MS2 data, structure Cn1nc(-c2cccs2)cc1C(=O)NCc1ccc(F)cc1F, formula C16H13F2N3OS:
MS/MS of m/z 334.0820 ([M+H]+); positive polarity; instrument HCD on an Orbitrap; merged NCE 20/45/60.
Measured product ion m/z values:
m/z,Abundance,Ion
334.0817,1.00,C16H14F2N3OS+
127.0352,0.66,C7H5F2+
165.0480,0.29,C8H9N2S+
97.0104,0.07,
124.0213,0.05,
132.0680,0.04,
138.0370,0.03,
80.0492,0.03,
